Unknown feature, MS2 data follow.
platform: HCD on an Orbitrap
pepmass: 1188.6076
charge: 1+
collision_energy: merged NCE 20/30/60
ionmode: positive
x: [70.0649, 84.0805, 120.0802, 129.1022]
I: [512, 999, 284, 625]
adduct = [M+H]+
neutral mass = 1187.6009
fragments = 129.1022 C6H13N2O+, 120.0802 C8H10N+, 70.0649 C4H8N+
formula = C54H85N13O15S
class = Peptidomimetics / Hybrid peptides
groups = carboxylic acid; amide; lactam; alcohol; primary amine; thioether; benzene ring
smiles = CCC(C)C(NC(=O)C(Cc1ccccc1)NC(=O)C(C)NC(=O)C(CC(=O)O)NC(=O)C(CCCCN)NC(=O)C(CO)NC(=O)C1CCCN1C(=O)C1CCC(=O)N1)C(=O)NCC(=O)NC(CC(C)C)C(=O)NC(CCSC)C(N)=O
name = Eledoisin
